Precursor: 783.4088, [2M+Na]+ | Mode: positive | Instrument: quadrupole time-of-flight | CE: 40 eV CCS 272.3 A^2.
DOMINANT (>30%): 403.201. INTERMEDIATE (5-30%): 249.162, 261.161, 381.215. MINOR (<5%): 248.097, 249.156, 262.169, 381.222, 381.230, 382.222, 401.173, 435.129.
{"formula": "C23H28N2O3", "rdbe": "11", "smiles": "CC(=O)NCc1ccc(C(=O)N2CCCC(CO)(Cc3ccccc3)C2)cc1"}
